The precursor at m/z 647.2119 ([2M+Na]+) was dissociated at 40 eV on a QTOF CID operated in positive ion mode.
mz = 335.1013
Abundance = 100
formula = C17H16N2O4
fragments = 335.1013 C17H16N2NaO4+
